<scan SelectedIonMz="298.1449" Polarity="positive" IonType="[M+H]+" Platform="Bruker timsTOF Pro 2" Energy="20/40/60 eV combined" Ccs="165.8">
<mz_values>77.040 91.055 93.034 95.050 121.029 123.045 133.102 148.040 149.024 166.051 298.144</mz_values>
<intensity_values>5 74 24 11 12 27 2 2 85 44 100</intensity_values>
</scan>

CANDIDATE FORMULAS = C11H19N7OS (+1.5 ppm), C18H19NO3 (+3.8 ppm), C10H23N3O5S (+6.0 ppm), C11H16FN7O2 (+9.0 ppm); 25 CHNOPSFCl formulas within 10 ppm
FORMULA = C18H19NO3
SMILES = CC(CCc1ccccc1)NC(=O)c1ccc2c(c1)OCO2
NAME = N-(4-phenylbutan-2-yl)-1,3-dioxaindane-5-carboxamide
